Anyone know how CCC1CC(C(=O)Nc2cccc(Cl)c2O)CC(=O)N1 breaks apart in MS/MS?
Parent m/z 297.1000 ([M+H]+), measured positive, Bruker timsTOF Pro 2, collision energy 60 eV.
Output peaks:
67.0555 32 C5H7+;
79.0549 53 C6H7+;
82.0669 47 C5H8N+;
92.0520 30;
93.0574 34 C6H7N+;
114.0112 100 C5H5ClN+;
126.0914 33 C7H12NO+;
218.0793 36 C12H12NO3+
